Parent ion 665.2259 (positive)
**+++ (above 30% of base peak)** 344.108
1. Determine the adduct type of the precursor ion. [2M+Na]+
2. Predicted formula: C17H17F2NO3
3. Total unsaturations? 9
4. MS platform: Bruker timsTOF Pro 2
5. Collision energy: 20/40/60 eV combined
6. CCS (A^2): 247.1
